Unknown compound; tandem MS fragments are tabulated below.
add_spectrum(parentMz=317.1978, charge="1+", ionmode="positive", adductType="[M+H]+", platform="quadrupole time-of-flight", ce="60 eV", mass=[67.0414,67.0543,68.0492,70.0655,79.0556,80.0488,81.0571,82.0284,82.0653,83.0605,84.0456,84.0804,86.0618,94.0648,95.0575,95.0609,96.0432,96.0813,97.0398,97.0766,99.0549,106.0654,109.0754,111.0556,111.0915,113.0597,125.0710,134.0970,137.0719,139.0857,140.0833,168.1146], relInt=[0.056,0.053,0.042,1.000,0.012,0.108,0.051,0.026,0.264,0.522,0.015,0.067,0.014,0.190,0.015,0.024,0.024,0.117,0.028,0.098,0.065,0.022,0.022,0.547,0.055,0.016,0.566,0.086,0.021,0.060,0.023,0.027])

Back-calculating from [M+H]+, 317.1978 - 1.0073 yields a neutral mass of 316.1905 Da.
At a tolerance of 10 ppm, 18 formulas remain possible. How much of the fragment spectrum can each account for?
C10H24N10S -0.3 ppm, 99%
C14H25FN4O3 -1.7 ppm, 100%
C17H24N4O2 +1.9 ppm, 100%
C15H29N2O3P -3.3 ppm, 99%
C14H28N4O2S -8.8 ppm, 100%
Rather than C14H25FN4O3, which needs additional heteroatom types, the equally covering C17H24N4O2 is selected (+1.9 ppm, RDBE 8).
Annotated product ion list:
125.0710 C6H9N2O+, loss of C11H16N2O
111.0556 C5H7N2O+, loss of C12H18N2O
83.0605 C4H7N2+, loss of C13H18N2O2
82.0653 C5H8N+, loss of C12H17N3O2
70.0655 C4H8N+, loss of C13H17N3O2
So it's CCc1cccc(NC(=O)CN2CCC3C(C2)NC(=O)N3C)c1, which fits C17H24N4O2.
